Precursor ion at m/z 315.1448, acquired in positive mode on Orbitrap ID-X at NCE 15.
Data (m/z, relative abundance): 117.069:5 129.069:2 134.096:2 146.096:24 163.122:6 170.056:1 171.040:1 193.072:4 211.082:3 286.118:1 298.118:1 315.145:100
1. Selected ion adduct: [M+H]+
2. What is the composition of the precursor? C16H19N4O3+
3. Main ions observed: 193.072 C8H9N4O2+; 163.122 C10H15N2+; 146.096 C10H12N+; 117.069 C9H9+
4. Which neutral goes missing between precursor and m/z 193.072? C8H10O
5. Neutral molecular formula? C16H18N4O3
6. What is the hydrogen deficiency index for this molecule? 10
7. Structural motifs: amide, primary amine, benzene ring, pyrrolidine, pyrimidine
8. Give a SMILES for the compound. Cn1c(=O)[nH]cc(C(=O)N2CC(N)C(c3ccccc3)C2)c1=O
